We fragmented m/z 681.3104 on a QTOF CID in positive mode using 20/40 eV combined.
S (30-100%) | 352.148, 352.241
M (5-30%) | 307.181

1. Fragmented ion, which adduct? [2M+Na]+
2. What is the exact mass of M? 329.1600
3. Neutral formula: C15H19N7O2
4. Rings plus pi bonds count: 10
